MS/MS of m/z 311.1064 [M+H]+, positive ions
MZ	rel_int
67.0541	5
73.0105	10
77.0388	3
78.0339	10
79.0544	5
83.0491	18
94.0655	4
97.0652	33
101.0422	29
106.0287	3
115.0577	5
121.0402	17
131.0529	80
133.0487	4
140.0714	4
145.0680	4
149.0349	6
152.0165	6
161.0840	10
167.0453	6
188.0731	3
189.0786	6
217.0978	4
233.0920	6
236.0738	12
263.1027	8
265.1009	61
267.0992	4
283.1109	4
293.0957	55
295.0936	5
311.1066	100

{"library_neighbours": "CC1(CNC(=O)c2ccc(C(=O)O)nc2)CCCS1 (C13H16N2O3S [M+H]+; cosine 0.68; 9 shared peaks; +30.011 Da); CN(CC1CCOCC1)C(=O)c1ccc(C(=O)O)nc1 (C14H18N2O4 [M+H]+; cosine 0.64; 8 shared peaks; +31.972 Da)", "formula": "C14H18N2O4S", "fragments": "293.0957 C14H17N2O3S+; 265.1009 C13H17N2O2S+; 131.0529 C6H11OS+", "neutral_losses": "H2O (water) to 293.0957, CH2O2 (formic acid (or H2O + CO)) to 265.1009", "smiles": "CSC1(CNC(=O)c2ccc(C(=O)O)nc2)CCOCC1", "name": "5-({[4-(methylsulfanyl)oxan-4-yl]methyl}carbamoyl)pyridine-2-carboxylic acid", "instrument": "Bruker timsTOF Pro 2", "collision_energy": "20/40/60 eV combined", "ccs": "179.7"}
